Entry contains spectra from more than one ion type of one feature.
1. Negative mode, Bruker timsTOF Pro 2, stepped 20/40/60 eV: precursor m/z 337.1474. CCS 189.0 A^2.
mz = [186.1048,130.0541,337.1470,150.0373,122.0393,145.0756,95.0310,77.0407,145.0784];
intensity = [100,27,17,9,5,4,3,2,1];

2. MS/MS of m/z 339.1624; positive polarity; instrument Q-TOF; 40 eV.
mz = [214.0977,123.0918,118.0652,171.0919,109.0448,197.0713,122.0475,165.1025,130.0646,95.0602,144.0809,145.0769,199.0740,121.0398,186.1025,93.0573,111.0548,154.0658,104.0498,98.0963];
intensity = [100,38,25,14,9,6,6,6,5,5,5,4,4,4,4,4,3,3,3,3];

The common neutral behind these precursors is 338.1547 from 337.1474 as [M-H]-; 338.1551 from 339.1624 as [M+H]+.
FORMULA	C19H19FN4O
FRAGMENTS	from the [M+H]+ precursor, 214.0977 C12H12N3O+, 171.0919 C11H11N2+, 123.0918 C7H11N2+, 118.0652 C8H8N+, 109.0448 C7H6F+
SMILES	Cc1nn(-c2ccccc2)c(C)c1NC(=O)NCc1ccc(F)cc1
